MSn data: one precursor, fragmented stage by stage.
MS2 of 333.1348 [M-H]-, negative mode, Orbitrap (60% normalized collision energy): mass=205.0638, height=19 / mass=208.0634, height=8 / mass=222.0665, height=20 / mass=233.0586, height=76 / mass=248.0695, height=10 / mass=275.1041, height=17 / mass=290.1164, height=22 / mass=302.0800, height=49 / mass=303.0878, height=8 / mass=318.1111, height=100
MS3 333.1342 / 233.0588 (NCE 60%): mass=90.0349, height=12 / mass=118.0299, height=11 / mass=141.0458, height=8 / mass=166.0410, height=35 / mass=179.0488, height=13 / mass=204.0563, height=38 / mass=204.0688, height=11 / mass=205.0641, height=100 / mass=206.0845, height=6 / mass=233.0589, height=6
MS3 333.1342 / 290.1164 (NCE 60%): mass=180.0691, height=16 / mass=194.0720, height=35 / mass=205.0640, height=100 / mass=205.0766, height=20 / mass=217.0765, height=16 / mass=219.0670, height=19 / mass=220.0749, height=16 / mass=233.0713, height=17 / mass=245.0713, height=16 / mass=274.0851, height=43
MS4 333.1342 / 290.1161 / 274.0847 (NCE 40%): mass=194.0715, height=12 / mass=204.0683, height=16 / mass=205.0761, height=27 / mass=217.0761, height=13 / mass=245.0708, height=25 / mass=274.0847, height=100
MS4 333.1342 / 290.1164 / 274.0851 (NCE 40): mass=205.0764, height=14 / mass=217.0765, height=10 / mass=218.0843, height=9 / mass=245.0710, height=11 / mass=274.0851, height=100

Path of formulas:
C19H17N4O2-, minus C5H10NO gives C14H7N3O-
C19H17N4O2-, minus C2H3O gives C17H14N4O-, minus CH4 gives C16H10N4O-
{"formula": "C19H18N4O2", "smiles": "COc1ccc(-c2nc3ccc(C4=NNC(=O)CC4C)cc3[nH]2)cc1", "name": "pimobendan"}
